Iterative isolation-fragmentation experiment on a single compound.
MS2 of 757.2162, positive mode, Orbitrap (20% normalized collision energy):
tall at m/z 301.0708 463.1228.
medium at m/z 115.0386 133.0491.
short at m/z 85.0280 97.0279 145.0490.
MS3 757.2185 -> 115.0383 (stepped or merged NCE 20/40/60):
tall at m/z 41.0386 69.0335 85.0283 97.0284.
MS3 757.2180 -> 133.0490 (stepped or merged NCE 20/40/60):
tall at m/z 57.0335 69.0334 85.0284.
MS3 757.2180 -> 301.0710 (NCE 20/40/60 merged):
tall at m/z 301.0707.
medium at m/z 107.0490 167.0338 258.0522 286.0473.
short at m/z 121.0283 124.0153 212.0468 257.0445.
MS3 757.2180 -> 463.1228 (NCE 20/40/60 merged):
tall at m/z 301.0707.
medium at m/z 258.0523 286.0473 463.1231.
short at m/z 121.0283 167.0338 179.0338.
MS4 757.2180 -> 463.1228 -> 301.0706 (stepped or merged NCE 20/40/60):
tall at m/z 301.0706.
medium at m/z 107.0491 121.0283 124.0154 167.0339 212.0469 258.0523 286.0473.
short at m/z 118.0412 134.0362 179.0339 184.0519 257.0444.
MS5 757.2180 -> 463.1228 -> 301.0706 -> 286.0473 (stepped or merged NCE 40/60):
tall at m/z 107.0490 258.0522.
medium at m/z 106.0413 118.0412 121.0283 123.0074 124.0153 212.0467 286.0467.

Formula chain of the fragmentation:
C33H41O20+ -(C28H34O17)-> C5H7O3+
C33H41O20+ -(C28H32O16)-> C5H9O4+
C33H41O20+ -(C17H28O14)-> C16H13O6+
C33H41O20+ -(C11H18O9)-> C22H23O11+ -(C6H10O5)-> C16H13O6+ -(CH3)-> C15H10O6+
ADDUCT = [M+H]+
FORMULA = C33H40O20
SMILES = COc1cc(O)c2c(=O)c(OC3OC(CO)C(O)C(O)C3OC3OCC(O)(CO)C3O)c(-c3ccc(OC4OC(CO)C(O)C(O)C4O)cc3)oc2c1
NAME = Complanatoside b
REPORTED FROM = Astragalus complanatus
